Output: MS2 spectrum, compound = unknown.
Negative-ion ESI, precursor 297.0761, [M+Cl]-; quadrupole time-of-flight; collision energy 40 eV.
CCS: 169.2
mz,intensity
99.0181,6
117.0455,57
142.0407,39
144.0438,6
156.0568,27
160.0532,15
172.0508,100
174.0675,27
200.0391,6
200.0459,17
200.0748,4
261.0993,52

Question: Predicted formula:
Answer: C12H14N4O3
Question: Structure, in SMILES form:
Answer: O=C(CNC(=O)c1ccc2[nH]ncc2c1)NCCO
